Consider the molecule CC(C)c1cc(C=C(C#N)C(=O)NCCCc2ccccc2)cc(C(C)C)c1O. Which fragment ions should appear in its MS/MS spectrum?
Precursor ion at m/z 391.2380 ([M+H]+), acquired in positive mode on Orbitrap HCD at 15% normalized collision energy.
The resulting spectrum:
# Mass, relative abundance, assignment
391.239, 100.0, C25H31N2O2+
256.134, 62.4, C16H18NO2+
214.087, 46.7, C13H12NO2+
136.112, 36.5, C9H14N+
349.192, 3.5, C22H25N2O2+
314.199, 2.1, C19H26N2O2+
